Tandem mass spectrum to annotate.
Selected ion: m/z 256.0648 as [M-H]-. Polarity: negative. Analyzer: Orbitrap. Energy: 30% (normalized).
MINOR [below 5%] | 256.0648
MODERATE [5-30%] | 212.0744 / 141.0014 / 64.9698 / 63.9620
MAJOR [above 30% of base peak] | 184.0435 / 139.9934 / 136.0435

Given [M-H]-, one obtains M = 256.0648 + 1.0073 = 257.0721 Da.
Against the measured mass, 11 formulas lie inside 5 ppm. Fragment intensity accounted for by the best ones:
C11H15NO4S -0.4 ppm, 100%
C9H9F2N5O2 -1.4 ppm, 62%
C6H16ClN5O2S +2.9 ppm, 28%
C12H8FN5O +3.1 ppm, 47%
C8H16FNO5S -4.8 ppm, 28%
Since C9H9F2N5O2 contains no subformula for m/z 139.9934, and C11H15NO4S yields C6H4O2S-, the latter is preferred.
Best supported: C11H15NO4S, mass error -0.4 ppm, RDBE 5.
Main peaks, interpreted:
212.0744 C10H14NO2S-, loss of carbon dioxide (CO2)
184.0435 C8H10NO2S-, loss of C3H4O2
141.0014 C6H5O2S-, loss of C5H9NO2
139.9934 C6H4O2S-, loss of C5H10NO2
136.0435 C4H10NO2S-, loss of C7H4O2
64.9698 HO2S-, loss of C11H13NO2
63.9620 O2S-, loss of C11H14NO2
Structural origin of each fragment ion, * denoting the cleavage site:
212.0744 *c1ccc(S(=O)(=O)N(CC)CC)cc1
141.0014 *c1ccc(S(*)(=O)=O)cc1
139.9934 *c1ccc(S(*)(=O)=O)cc1
136.0435 *S(=O)(=O)N(CC)CC
Confirmed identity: Etebenecid, C11H15NO4S, CCN(CC)S(=O)(=O)c1ccc(C(=O)O)cc1
Compound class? Benzenesulfonamides
